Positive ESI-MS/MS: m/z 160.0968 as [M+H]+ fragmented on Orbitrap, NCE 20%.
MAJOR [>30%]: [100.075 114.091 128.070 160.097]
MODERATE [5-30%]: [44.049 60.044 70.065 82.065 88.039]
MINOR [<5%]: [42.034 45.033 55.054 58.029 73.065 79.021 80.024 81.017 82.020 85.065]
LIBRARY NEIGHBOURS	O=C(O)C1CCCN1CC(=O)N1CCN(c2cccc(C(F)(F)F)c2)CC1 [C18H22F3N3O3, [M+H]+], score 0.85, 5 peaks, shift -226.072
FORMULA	C7H13NO3
FRAGMENTS	128.070 C6H10NO2+; 114.091 C6H12NO+; 100.075 C5H10NO+; 88.039 C3H6NO2+; 70.065 C4H8N+
NEUTRAL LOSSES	CH4O (methanol) to 128.070; CH2O2 (formic acid (or H2O + CO)) to 114.091; C2H4O2 (acetic acid) to 100.075
SMILES	COC1(C)CN(CC(=O)O)C1
